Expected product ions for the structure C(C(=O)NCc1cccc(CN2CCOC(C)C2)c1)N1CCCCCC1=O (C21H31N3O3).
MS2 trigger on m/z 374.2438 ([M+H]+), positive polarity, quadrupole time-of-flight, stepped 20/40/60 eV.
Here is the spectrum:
m/z	intensidad
98.097	0.482
105.070	0.229
120.081	0.062
124.076	0.068
126.092	0.722
154.087	0.388
374.244	1.000
CCS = 185.4
